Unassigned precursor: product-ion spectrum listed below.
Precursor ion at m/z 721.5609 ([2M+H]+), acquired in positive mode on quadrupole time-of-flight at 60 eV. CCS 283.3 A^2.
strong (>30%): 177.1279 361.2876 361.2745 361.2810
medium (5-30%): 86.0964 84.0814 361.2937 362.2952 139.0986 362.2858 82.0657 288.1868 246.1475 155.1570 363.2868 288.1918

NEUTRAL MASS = 360.2777
PRECURSOR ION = C44H73N4O4+
FRAGMENTS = 177.1279 C12H17O+, 155.1570 C9H19N2+, 86.0964 C5H12N+, 84.0814 C5H10N+, 82.0657 C5H8N+
DIAGNOSTIC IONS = 84.0814 = tetrahydropyridinium (piperidine type)
FORMULA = C22H36N2O2
RDBE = 6
GROUPS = amide; tertiary amine; benzene ring; piperidine
SMILES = CCN(CC)C1CCN(C(=O)C(C)Oc2cccc(C(C)(C)C)c2)CC1
